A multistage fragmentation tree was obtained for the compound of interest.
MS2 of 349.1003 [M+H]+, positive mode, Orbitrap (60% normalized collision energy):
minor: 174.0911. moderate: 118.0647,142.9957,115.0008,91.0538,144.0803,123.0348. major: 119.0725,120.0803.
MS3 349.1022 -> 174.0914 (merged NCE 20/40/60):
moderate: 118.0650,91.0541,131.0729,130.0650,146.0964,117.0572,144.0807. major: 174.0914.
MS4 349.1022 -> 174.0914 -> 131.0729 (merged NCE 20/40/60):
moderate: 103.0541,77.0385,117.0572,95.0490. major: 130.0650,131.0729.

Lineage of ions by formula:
C17H18FN2O3S+ -(C6H6FNO2S)-> C11H12NO+ -(C2H3O)-> C9H9N+
Which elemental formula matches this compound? C17H17FN2O3S. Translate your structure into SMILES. Cc1ccc(N2CCC(NS(=O)(=O)c3cccc(F)c3)C2=O)cc1. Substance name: 3-FLUORO-N-[1-(4-METHYLPHENYL)-2-OXOPYRROLIDIN-3-YL]BENZENE-1-SULFONAMIDE.
